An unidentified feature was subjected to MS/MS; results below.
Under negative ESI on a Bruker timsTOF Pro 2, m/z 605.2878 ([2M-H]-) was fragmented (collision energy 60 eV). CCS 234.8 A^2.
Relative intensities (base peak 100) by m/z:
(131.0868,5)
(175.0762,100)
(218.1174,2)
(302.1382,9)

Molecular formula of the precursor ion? C34H41N2O8-. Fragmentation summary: 302.1382 C17H20NO4-; 131.0868 C10H11-. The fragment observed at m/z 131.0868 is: C10H11-. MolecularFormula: C17H21NO4. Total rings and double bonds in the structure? 8. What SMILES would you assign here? Cc1ccccc1C1CC1C(=O)N1CCOC(CC(=O)O)C1.
